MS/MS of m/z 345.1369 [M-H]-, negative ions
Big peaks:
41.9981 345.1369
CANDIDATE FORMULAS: C17H19FN4O3 (+0.2 ppm), C17H27FO2S2 (+1.5 ppm), C13H23F4N2O2P (+2.5 ppm), C12H20ClFN8O (+2.6 ppm), C12H28ClFN4S2 (+4.0 ppm); 36 CHNOPSFCl formulas within 5 ppm
FORMULA: C17H19FN4O3
FRAGMENTS: 41.9981 CNO-
DIAGNOSTIC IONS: 41.9981 = cyanate
GROUPS: amide, aniline nitrogen, benzene ring, piperazine, pyrimidine, aryl fluoride
SMILES: CC1CN(c2cccc(F)c2)CCN1C(=O)c1cn(C)c(=O)[nH]c1=O
INSTRUMENT: Orbitrap ID-X
COLLISION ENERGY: NCE 20/30/60 merged
